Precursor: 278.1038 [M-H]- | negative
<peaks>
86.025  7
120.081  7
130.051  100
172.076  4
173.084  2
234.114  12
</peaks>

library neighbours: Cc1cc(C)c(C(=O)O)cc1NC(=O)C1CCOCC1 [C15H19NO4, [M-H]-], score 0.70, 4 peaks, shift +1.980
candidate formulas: C14H17NO5 (+1.4 ppm), C15H21NS2 (-1.7 ppm), C11H18FNO6 (-2.6 ppm), C12H14FN5O2 (-7.4 ppm), C13H18N3O2P (-9.3 ppm); 17 CHNOPSFCl formulas within 10 ppm
formula: C14H17NO5
neutral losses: CO2 (carbon dioxide) to 234.114
smiles: Cc1cc(C)c(C(=O)O)cc1NC(=O)C1COCCO1
instrument: Bruker timsTOF Pro 2
collision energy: 40 eV
ccs: 173.9
